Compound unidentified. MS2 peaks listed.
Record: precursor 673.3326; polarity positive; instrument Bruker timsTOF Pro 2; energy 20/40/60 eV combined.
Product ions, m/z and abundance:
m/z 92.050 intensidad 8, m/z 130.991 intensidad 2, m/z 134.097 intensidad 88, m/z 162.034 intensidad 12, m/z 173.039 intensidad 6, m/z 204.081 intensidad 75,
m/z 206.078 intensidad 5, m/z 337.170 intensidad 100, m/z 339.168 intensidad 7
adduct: [2M+H]+
formula: C16H24N4O2S
smiles: CC(C)C(c1cccnc1)N(C)S(=O)(=O)c1cn(C(C)C)cn1
